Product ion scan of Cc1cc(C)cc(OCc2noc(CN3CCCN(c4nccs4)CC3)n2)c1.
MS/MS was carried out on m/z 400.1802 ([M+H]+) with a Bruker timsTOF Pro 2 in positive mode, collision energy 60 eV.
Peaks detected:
70.065:15; 96.081:5; 100.022:7; 111.001:10; 111.092:5; 113.017:25; 127.033:21; 139.033:5; 141.048:28; 151.033:20; 153.049:100; 155.046:6
Ion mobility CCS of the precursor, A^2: 187.7
